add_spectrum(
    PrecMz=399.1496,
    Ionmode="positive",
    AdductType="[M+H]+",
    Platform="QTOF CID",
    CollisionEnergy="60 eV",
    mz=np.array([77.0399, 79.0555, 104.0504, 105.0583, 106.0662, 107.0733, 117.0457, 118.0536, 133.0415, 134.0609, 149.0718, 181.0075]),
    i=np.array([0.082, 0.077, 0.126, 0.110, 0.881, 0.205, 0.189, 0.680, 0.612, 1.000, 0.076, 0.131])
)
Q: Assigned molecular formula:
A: C20H22N4O3S
Q: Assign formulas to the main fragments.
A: 181.0075 C7H5N2O2S+, 134.0609 C8H8NO+, 118.0536 C7H6N2+, 117.0457 C7H5N2+, 106.0662 C7H8N+, 105.0583 C7H7N+, 104.0504 C7H6N+, 77.0399 C6H5+
Q: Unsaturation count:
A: 12
Q: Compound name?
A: N-cyclopentyl-3-methyl-4-{1H-pyrrolo[2,3-b]pyridine-3-sulfonamido}benzamide
Q: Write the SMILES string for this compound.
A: c1ccc2c(S(=O)(=O)Nc3ccc(C(=O)NC4CCCC4)cc3C)c[nH]c2n1
